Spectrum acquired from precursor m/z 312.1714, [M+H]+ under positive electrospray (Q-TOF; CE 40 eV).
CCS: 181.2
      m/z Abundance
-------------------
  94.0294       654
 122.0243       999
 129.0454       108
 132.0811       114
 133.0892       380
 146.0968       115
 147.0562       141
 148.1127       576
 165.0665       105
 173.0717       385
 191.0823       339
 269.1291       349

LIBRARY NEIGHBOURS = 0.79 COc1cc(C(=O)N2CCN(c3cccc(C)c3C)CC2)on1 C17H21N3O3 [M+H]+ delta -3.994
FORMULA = C18H21N3O2
FRAGMENTS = 269.1291 C16H17N2O2+, 191.0823 C10H11N2O2+, 173.0717 C10H9N2O+, 148.1127 C10H14N+, 147.0562 C8H7N2O+, 133.0892 C9H11N+, 122.0243 C6H4NO2+, 94.0294 C5H4NO+
GROUPS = amide, aniline nitrogen, benzene ring, pyridine, piperazine
SMILES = Cc1cccc(N2CCN(C(=O)c3cc[nH]c(=O)c3)CC2)c1C
NAME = 4-[4-(2,3-dimethylphenyl)piperazine-1-carbonyl]-1,2-dihydropyridin-2-one
